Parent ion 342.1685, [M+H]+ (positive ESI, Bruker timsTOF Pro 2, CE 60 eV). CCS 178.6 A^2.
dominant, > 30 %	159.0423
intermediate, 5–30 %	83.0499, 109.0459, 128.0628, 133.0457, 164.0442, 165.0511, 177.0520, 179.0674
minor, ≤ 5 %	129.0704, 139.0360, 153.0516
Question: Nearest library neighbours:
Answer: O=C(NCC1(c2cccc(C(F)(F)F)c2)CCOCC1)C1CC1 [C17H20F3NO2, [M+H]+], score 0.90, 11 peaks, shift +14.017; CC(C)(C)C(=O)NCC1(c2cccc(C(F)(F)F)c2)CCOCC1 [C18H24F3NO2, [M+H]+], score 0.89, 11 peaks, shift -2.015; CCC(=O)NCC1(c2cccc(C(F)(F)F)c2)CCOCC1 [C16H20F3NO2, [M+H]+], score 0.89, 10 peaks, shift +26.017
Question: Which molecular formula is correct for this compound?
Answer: C18H22F3NO2
Question: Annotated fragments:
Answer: 165.0511 C10H7F2+; 159.0423 C8H6F3+; 153.0516 C9H7F2+; 83.0499 C5H7O+
Question: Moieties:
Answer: amide; benzene ring; trifluoromethyl
Question: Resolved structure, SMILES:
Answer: CC1CC1C(=O)NC(c1cccc(C(F)(F)F)c1)C1CCOCC1
